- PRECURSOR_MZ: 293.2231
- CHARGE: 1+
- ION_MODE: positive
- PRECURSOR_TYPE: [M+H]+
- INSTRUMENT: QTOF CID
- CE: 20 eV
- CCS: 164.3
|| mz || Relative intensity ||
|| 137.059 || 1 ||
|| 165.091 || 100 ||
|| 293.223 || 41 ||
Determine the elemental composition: C17H28N2O2. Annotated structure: CCOc1cc(CNCC2CCCN(C)C2)ccc1OC. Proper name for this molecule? [(3-ethoxy-4-methoxyphenyl)methyl][(1-methylpiperidin-3-yl)methyl]amine.
